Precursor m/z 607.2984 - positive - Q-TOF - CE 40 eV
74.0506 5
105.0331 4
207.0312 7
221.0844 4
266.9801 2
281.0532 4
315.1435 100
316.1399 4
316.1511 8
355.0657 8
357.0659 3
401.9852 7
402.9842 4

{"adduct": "[2M+Na]+", "formula": "C14H20N4O3", "groups": "amide, methoxy, piperazine, pyrazole", "smiles": "COCC(=O)N1CCN(C(=O)c2cc(C3CC3)[nH]n2)CC1"}
